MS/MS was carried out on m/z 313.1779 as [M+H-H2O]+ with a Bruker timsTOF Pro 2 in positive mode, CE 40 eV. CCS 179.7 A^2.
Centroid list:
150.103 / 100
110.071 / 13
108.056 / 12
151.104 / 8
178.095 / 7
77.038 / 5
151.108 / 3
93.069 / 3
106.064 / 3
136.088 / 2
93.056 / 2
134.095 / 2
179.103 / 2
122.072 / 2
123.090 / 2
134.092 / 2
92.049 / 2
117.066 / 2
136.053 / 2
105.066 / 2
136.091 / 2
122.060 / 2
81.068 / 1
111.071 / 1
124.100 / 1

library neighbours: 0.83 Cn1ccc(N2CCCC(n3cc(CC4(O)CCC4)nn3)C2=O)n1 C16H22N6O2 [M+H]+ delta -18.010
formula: C16H22N6O2
fragments: 150.103 C8H12N3+; 110.071 C5H8N3+; 108.056 C5H6N3+
rdbe: 9
smiles: Cn1cc(N2CCCC(n3cc(CC4(O)CCC4)nn3)C2=O)cn1
name: 3-{4-[(1-hydroxycyclobutyl)methyl]-1H-1,2,3-triazol-1-yl}-1-(1-methyl-1H-pyrazol-4-yl)piperidin-2-one
